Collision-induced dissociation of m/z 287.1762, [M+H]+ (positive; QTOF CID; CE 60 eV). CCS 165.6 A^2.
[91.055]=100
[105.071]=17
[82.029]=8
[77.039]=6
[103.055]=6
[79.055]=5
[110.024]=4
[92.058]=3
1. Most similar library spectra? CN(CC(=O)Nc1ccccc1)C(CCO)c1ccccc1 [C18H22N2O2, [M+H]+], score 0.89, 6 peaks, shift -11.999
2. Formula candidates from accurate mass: C14H23FN2O3 (-1.2 ppm), C17H22N2O2 (+2.8 ppm), C14H26ClF3 (+4.9 ppm), C12H22F4N2O (+7.3 ppm), C12H20F2N6 (-9.9 ppm); 17 CHNOPSFCl formulas within 10 ppm
3. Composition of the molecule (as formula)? C17H22N2O2
4. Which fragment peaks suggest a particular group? 91.055 = benzyl/tropylium; 77.039 = phenyl
5. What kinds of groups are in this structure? amide, benzene ring
6. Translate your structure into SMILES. CC(C)C(CNC(=O)Cc1ccon1)Cc1ccccc1
